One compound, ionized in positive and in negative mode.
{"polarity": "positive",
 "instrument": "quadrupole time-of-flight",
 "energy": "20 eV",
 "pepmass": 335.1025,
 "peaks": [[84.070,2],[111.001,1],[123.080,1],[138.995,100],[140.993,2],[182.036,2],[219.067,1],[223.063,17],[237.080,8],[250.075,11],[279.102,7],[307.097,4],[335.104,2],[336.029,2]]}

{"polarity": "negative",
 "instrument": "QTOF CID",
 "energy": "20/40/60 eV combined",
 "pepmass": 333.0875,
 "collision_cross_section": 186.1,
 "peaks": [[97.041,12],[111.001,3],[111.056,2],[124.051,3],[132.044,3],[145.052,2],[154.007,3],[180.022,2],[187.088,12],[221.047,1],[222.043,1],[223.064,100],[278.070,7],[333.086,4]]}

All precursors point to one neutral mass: 334.0952 from 335.1025 as [M+H]+, 334.0948 from 333.0875 as [M-H]-.
Molecular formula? C14H15ClN6O2. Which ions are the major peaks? from the [M-H]- precursor, 223.064 C11H12ClN2O-; 187.088 C11H11N2O-; 111.001 C6H4Cl-. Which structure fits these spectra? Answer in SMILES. n1nncn1CC(=O)N1CCN(C(=O)c2cccc(Cl)c2)CC1.
